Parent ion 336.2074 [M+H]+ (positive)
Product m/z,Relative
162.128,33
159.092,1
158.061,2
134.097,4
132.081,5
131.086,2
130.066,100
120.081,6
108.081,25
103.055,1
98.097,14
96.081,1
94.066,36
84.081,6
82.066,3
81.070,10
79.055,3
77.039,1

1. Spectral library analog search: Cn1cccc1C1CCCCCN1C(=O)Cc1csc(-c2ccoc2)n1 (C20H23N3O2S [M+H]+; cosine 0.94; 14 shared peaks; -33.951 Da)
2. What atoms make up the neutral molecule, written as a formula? C21H25N3O
3. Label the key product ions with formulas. 162.128 C11H16N+; 130.066 C9H8N+; 108.081 C7H10N+; 98.097 C6H12N+; 94.066 C6H8N+
4. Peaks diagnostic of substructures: 130.066 = indolylmethyl (quinolinium)
5. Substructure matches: amide; benzene ring; indole
6. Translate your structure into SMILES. Cn1cccc1C1CCCCCN1C(=O)Cc1c[nH]c2ccccc12
7. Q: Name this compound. 2-(1H-indol-3-yl)-1-[2-(1-methyl-1H-pyrrol-2-yl)azepan-1-yl]ethan-1-one
8. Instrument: Bruker timsTOF Pro 2
9. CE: 40 eV
10. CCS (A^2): 174.9
